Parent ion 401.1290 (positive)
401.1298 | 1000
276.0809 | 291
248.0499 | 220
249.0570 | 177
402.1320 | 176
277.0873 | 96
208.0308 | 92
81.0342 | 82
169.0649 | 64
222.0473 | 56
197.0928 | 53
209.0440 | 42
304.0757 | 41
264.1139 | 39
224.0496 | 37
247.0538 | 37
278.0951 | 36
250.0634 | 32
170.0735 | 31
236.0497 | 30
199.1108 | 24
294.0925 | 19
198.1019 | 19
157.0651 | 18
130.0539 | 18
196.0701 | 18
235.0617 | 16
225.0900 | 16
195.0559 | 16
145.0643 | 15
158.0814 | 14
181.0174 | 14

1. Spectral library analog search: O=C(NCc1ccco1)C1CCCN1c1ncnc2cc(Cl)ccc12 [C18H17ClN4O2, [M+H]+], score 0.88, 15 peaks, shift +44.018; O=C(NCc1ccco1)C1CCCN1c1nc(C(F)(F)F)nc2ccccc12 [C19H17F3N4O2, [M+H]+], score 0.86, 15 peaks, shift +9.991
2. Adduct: [M+H]+
3. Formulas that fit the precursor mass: C16H21FN4O5S (+0.1 ppm), C19H20N4O4S (+3.0 ppm), C17H19F3N4O2S (+9.1 ppm); 178 CHNOPSFCl formulas within 10 ppm
4. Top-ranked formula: C19H20N4O4S
5. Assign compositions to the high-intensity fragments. 304.0757 C14H14N3O3S+, 278.0951 C13H16N3O2S+, 276.0809 C13H14N3O2S+, 247.0538 C12H11N2O2S+, 81.0342 C5H5O+
6. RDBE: 12
7. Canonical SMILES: C(NC(=O)C1CCCN1c1ncnc2ccc(S(C)(=O)=O)cc12)c1ccco1
8. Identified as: N-[(furan-2-yl)methyl]-1-(6-methanesulfonylquinazolin-4-yl)pyrrolidine-2-carboxamide
9. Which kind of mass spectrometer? Bruker timsTOF Pro 2
10. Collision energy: 20/40/60 eV combined
11. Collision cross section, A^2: 197.9
